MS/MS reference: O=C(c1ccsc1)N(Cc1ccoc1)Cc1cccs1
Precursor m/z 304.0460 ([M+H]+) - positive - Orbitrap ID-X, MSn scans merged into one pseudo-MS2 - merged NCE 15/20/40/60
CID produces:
- s [above 30% of base peak]: 97.0103	110.9897	220.0425
- m [5-30%]: 44.9793	53.0385	82.9948	140.0161	177.0367	304.0457
- w [below 5%]: 68.9792	73.0105	81.0332	115.0540	134.0182	149.0417	192.0475
